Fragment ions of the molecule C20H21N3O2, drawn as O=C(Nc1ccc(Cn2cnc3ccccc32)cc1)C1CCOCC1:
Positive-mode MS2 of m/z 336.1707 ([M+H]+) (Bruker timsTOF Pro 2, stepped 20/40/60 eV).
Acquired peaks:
77.040 2 C6H5+
85.066 4 C5H9O+
106.066 100 C7H8N+
119.061 8 C7H7N2+
218.119 84 C13H16NO2+
336.172 3 C20H22N3O2+
CCS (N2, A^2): 193.9
